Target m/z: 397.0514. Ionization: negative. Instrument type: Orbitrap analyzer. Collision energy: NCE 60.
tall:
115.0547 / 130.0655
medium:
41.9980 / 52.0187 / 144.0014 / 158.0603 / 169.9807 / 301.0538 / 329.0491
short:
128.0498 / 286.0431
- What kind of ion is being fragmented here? [M+Cl]-
- Neutral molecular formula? C18H16ClFN2O3
- Any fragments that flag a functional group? 41.9980 = cyanate
- SMILES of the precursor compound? COC(=O)N1CCc2ccccc2C1C(=O)Nc1ccc(F)c(Cl)c1
